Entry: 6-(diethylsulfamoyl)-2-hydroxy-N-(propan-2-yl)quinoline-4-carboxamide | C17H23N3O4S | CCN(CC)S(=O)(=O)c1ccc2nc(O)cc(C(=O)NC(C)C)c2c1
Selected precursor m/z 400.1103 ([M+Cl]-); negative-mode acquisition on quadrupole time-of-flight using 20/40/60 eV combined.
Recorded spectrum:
strong (>30%): 228.091 364.133
medium (5-30%): 143.038
weak (<5%): 244.085 279.080
Ion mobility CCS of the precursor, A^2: 186.5
